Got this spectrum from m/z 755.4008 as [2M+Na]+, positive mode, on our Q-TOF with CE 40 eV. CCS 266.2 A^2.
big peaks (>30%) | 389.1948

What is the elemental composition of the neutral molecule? C21H26N4O2. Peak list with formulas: 389.1948 C21H26N4NaO2+.
